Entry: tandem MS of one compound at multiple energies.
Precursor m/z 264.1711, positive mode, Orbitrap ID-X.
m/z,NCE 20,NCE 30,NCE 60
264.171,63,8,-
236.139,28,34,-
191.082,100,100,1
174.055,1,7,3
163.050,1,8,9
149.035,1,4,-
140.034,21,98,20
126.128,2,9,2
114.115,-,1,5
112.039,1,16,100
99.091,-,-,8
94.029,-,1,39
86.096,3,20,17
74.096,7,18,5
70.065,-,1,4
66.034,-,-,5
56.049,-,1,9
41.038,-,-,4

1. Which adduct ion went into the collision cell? [M+H]+
2. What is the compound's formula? C14H21N3O2
3. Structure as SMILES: CCN(CC)C1CCN(C(=O)c2cccc(=O)[nH]2)C1
